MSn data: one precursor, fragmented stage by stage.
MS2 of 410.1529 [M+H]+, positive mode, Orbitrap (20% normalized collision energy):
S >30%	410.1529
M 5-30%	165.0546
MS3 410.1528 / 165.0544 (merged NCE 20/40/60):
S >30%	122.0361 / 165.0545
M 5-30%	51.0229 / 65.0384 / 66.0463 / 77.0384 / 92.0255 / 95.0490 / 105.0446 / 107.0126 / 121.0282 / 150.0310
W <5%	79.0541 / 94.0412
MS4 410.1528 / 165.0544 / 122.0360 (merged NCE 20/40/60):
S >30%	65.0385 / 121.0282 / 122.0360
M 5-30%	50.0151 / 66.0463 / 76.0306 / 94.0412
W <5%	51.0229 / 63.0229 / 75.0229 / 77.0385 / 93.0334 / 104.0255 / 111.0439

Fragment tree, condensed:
C22H24N3O3S+, minus C13H15N3S gives C9H9O3+, minus C2H3O gives C7H6O2+
Q: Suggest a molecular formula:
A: C22H23N3O3S
Q: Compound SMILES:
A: COc1cccc(C(=O)Nc2c3c(nn2-c2cc(C)cc(C)c2)CSC3)c1OC
